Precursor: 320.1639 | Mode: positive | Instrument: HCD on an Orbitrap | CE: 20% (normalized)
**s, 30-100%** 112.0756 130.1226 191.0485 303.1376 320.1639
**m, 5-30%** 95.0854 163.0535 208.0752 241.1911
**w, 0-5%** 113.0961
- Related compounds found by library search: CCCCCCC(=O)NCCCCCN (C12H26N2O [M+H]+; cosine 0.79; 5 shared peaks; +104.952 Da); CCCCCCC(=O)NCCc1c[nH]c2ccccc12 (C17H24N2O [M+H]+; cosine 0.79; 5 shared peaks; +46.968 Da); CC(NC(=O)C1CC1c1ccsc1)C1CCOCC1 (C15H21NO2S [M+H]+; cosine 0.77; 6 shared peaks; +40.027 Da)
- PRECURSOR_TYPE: [M+H]+
- What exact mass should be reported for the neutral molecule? 319.1566
- Molecular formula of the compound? C13H25N3O4S
- Identify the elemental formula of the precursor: C13H26N3O4S+
- Best-matching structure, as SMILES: NS(=O)(=O)N1CCC(C(=O)NC2CCC(CO)CC2)CC1
